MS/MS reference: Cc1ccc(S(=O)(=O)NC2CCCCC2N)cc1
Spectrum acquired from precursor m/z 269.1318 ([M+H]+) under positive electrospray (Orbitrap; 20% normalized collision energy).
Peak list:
over 30% | 81.0698 [C6H9+]; 98.0964 [C6H12N+]; 252.1056 [C13H18NO2S+]; 269.1323 [C13H21N2O2S+]
5 to 30% | 96.0807 [C6H10N+]; 155.0162 [C7H7O2S+]; 172.0428 [C7H10NO2S+]; 184.0429 [C8H10NO2S+]
up to 5% | 56.0495 [C3H6N+]; 119.0604
